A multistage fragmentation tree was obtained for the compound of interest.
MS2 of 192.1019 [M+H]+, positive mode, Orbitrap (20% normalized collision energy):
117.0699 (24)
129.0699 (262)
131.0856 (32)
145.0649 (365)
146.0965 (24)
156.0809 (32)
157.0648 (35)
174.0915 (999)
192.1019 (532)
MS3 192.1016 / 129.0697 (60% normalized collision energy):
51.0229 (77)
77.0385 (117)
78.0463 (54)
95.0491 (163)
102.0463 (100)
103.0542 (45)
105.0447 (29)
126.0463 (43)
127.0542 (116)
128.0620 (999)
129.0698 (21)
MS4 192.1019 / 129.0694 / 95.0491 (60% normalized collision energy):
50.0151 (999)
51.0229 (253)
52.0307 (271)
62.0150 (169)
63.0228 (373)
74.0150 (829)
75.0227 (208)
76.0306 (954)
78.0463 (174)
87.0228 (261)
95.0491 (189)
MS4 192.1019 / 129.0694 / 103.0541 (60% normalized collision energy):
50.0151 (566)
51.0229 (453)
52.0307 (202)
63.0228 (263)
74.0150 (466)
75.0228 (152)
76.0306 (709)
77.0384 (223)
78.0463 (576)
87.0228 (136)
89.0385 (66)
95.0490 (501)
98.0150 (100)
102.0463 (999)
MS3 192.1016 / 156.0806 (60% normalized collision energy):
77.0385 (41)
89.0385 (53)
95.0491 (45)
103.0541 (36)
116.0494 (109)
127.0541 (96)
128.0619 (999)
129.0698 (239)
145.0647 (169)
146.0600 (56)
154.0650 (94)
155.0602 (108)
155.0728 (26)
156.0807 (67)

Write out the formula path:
C11H14NO2+, minus CH5NO2 gives C10H9+, minus C2H2 gives C8H7+
C11H14NO2+, minus H4O2 gives C11H10N+
Formula	C11H13NO2
Smiles	O=C(O)C1CNCC1c1ccccc1
